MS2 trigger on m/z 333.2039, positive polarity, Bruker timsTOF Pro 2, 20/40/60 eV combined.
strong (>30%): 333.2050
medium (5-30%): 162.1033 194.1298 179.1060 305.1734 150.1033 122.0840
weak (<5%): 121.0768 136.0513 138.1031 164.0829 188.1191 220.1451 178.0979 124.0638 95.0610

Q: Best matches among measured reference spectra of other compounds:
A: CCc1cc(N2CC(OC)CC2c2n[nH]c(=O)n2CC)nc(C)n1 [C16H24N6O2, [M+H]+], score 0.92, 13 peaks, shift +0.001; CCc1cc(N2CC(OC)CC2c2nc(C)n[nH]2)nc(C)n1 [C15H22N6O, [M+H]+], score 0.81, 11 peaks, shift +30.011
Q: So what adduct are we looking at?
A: [M+H]+
Q: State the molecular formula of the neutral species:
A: C16H24N6O2
Q: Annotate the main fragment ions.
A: 305.1734 C14H21N6O2+; 194.1298 C10H16N3O+; 162.1033 C9H12N3+
Q: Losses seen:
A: C2H4 (ethylene) to 305.1734
Q: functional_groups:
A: methoxy; pyrrolidine; pyrimidine
Q: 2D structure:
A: CCc1nc(C)cc(N2CC(OC)CC2c2n[nH]c(=O)n2CC)n1
